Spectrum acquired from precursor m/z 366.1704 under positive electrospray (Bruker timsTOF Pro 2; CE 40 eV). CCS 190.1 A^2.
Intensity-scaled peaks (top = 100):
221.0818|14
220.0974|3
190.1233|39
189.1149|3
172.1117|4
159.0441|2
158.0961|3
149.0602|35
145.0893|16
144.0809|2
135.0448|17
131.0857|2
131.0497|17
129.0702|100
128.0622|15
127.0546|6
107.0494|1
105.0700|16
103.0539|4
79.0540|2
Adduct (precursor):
[M+H]+
Determine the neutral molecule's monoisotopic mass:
365.1627
Which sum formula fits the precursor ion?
C22H24NO4+
Which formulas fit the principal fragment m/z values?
190.1233 C12H16NO+, 149.0602 C9H9O2+, 135.0448 C8H7O2+, 131.0497 C9H7O+, 129.0702 C10H9+
Annotate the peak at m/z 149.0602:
C9H9O2+
To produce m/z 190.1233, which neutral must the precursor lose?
C10H8O3
Based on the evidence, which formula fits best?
C22H23NO4
Ring/double-bond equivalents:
12
Detected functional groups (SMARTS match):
carboxylic acid; amide; benzene ring; morpholine
Can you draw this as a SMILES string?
O=C(O)c1ccc(CCC(=O)N2CCOC3(CCc4ccccc43)C2)cc1
